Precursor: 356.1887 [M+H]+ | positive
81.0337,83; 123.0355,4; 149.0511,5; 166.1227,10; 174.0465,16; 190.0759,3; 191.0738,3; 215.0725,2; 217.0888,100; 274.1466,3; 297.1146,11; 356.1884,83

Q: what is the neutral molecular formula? C19H22FN5O. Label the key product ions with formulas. 297.1146 C16H14FN4O+, 217.0888 C11H10FN4+, 174.0465 C9H5FN3+, 166.1227 C10H16NO+, 81.0337 C5H5O+. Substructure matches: tertiary amine; pyridine; furan; pyrimidine; aryl fluoride. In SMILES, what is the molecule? c1ccc(CN(CCNc2ccnc(-c3ccc(F)cn3)n2)C(C)C)o1. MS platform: Bruker timsTOF Pro 2. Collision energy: 20/40/60 eV combined. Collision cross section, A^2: 174.7.
